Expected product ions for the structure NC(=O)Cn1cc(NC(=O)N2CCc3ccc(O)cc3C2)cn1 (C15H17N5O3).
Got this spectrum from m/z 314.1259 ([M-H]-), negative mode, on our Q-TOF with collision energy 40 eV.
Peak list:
148.077 1000 <C9H10NO->; 119.051 296 <C8H7O->; 148.089 131
CCS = 191.1
